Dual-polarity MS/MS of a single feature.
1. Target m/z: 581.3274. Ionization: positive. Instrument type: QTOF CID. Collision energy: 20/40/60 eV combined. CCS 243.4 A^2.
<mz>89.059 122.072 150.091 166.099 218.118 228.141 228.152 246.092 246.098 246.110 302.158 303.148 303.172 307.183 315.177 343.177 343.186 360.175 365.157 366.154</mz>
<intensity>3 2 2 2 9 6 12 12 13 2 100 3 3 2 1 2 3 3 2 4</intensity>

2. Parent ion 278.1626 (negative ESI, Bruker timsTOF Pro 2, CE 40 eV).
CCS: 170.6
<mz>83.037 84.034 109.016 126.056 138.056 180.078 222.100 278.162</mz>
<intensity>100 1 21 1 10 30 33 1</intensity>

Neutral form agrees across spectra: 279.1691 from 581.3274 as [2M+Na]+, 279.1699 from 278.1626 as [M-H]-.
FORMULA	C13H21N5O2
FRAGMENTS	from the [M-H]- precursor, 222.100 C9H12N5O2-; 138.056 C7H8NO2-; 109.016 C3HN4O-; 83.037 C2H3N4-
SMILES	CCN1CC(C(=O)Nc2ncnn2C(C)(C)C)CC1=O
NAME	N-(1-tert-butyl-1H-1,2,4-triazol-5-yl)-1-ethyl-5-oxopyrrolidine-3-carboxamide
